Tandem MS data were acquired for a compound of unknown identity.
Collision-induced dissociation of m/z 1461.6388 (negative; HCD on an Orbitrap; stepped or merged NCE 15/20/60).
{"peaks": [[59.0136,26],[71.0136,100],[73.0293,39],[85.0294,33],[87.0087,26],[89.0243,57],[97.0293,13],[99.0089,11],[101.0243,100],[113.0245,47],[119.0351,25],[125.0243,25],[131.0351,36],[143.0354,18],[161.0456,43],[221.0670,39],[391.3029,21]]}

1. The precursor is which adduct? [M+HCOO]-
2. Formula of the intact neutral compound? C64H104O34
3. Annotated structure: CC1OC(OC2C(OC(=O)C34CCC(C)(C)CC3C3=CCC5C6(C)CC(O)C(OC7OC(COC8OC(COC9OC(CO)C(O)C(O)C9O)C(O)C(O)C8O)C(O)C(O)C7O)C(CO)(CO)C6CCC5(C)C3(C)CC4O)OCC(O)C2O)C(O)C(O)C1OC1OCC(O)C(O)C1O
4. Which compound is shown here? Deapi-platycoside E
